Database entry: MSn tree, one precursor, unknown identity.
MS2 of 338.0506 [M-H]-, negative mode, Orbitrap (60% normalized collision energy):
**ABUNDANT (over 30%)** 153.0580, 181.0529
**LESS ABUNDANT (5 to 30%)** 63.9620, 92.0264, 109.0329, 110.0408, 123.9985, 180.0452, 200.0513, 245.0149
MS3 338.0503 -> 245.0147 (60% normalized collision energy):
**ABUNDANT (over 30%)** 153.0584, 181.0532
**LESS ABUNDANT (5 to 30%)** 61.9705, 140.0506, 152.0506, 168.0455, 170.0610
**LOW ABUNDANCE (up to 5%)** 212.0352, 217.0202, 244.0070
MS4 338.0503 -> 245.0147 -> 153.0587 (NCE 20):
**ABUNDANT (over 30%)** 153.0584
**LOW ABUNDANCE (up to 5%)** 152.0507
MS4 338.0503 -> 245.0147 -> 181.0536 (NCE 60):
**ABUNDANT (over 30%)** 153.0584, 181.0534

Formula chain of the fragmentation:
C15H13FNO5S- -(C3H6FO2)-> C12H7NO3S-
FORMULA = C15H14FNO5S
SMILES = CCOc1cccc(S(=O)(=O)Nc2ccc(C(=O)O)cc2F)c1
